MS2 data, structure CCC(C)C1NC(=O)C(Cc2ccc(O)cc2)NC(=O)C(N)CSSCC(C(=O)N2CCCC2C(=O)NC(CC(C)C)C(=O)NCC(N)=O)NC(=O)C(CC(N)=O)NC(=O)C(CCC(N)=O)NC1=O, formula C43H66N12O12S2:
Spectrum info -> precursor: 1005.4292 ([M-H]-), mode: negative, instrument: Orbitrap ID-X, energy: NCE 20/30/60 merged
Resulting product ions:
# strong
489.2457 265.1656 186.1237 283.1762 222.1234 212.1029 96.0087
